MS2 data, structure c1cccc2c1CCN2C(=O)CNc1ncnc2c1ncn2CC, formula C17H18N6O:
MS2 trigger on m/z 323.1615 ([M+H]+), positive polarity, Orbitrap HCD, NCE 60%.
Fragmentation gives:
abundant (> 30 %): m/z 148.0616 [C6H6N5+], 176.0932 [C8H10N5+]
less abundant (5–30 %): m/z 121.0506 [C5H5N4+]
low abundance (≤ 5 %): m/z 119.0351 [C5H3N4+]
